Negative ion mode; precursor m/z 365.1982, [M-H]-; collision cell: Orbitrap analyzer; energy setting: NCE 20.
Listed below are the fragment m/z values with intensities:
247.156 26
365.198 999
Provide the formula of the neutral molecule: C21H26N4O2. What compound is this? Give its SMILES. CC1CCC(N2CC(C(=O)Nc3cn[nH]c3-c3ccccc3)CC2=O)CC1.
